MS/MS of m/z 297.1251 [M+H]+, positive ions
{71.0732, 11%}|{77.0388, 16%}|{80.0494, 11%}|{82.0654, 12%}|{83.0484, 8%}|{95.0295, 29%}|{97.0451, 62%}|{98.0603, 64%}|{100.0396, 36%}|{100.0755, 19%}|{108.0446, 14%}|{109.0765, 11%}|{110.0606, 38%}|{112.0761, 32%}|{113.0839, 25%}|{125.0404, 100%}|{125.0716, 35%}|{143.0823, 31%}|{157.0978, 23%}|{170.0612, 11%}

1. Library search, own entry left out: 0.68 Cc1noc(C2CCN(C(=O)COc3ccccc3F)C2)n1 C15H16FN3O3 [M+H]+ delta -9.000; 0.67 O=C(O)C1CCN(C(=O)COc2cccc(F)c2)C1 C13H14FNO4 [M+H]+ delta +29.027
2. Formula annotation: C14H17FN2O4
3. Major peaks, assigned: 143.0823 C6H11N2O2+, 125.0404 C7H6FO+, 113.0839 C6H11NO+, 112.0761 C6H10NO+, 100.0396 C4H6NO2+, 98.0603 C5H8NO+, 97.0451 C6H6F+, 95.0295 C6H4F+
4. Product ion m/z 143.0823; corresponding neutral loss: C8H7FO2
5. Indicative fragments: 77.0388 = phenyl
6. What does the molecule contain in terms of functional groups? amide; alcohol; benzene ring; piperidine; aryl fluoride
7. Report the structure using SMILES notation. NC(=O)C1(O)CCN(C(=O)COc2ccccc2F)CC1
8. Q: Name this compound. 1-[2-(2-fluorophenoxy)acetyl]-4-hydroxypiperidine-4-carboxamide
9. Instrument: Bruker timsTOF Pro 2
10. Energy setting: 40 eV
11. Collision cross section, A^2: 165.3
